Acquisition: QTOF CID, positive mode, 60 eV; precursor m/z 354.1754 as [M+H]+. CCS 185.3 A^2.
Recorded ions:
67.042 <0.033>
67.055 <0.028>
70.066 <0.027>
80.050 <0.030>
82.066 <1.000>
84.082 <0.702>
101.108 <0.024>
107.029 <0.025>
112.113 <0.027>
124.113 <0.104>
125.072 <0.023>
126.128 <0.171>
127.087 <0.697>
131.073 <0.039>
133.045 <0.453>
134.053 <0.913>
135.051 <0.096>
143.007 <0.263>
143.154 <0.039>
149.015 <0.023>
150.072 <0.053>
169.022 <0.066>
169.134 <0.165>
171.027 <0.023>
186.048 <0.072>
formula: C18H25ClFN3O
groups: tertiary amine, urea, benzene ring, pyrrolidine, aryl fluoride, aryl chloride
smiles: CC(C)N1CCC(CNC(=O)NC2CC2c2c(F)cccc2Cl)C1
